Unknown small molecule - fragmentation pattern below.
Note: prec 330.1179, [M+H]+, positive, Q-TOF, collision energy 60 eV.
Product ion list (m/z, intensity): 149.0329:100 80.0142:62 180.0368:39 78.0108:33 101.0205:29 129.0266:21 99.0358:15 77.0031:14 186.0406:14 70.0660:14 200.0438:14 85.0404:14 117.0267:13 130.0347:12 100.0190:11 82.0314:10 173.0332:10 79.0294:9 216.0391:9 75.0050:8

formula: C13H14F3N5O2
smiles: NC1CCN(C(=O)c2cc(Cn3ccc(C(F)(F)F)n3)on2)C1
